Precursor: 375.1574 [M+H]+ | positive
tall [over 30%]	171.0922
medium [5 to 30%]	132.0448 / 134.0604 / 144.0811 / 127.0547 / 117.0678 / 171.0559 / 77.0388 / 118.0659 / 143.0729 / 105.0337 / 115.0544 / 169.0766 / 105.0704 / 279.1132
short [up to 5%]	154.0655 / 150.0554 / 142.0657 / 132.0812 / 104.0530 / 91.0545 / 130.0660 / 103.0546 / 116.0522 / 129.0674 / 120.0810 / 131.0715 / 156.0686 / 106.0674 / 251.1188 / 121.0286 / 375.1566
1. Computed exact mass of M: 374.1491
2. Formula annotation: C20H18N6O2
3. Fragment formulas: 171.0922 C11H11N2+; 169.0766 C11H9N2+; 144.0811 C10H10N+; 143.0729 C10H9N+; 134.0604 C8H8NO+; 132.0448 C8H6NO+; 118.0659 C8H8N+; 77.0388 C6H5+
4. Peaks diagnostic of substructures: 77.0388 = phenyl
5. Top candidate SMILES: O=C(Cn1nnc2ccccc2c1=O)NCc1ccccc1Cn1cccn1
6. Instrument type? Bruker timsTOF Pro 2
7. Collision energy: 20/40/60 eV combined
8. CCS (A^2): 181.7
